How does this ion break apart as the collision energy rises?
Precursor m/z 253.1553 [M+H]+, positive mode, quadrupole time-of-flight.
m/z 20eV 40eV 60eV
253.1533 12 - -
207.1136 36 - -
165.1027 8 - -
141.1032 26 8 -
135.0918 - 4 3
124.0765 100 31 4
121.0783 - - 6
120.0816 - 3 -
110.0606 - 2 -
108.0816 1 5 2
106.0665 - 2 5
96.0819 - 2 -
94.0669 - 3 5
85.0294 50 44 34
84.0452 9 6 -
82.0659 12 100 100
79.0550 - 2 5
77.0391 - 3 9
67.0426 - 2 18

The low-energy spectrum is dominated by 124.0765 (C7H10NO+), the high-energy spectrum by 82.0659 (C5H8N+).
{"formula": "C13H20N2O3", "smiles": "CCOC1CC1C(=O)NCCc1c(C)noc1C"}
